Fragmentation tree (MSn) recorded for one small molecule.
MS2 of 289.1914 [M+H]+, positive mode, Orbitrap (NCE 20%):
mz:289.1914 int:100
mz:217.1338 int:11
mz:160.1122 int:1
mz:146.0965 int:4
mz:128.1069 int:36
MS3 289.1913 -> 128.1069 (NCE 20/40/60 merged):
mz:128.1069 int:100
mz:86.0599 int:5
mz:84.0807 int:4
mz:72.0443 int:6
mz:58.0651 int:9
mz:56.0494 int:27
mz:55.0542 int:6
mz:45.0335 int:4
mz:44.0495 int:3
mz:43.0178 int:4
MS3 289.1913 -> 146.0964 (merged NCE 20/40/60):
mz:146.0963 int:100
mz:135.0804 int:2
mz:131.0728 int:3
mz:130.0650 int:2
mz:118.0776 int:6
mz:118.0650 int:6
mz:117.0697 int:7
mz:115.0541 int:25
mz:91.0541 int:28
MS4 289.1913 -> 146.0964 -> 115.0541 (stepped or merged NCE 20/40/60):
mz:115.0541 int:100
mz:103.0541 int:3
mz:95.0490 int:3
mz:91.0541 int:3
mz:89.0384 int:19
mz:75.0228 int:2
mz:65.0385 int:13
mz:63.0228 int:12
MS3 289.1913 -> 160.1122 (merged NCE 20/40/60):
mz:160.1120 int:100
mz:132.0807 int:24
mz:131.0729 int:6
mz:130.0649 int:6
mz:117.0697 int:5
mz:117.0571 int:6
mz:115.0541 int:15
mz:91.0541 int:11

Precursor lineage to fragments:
C17H25N2O2+ -(C10H11NO)-> C7H14NO+
C17H25N2O2+ -(C7H13NO2)-> C10H12N+ -(CH5N)-> C9H7+
Formula: C17H24N2O2
Smiles: CC1(C)COCCN1CC(=O)Nc1ccc2c(c1)CCC2
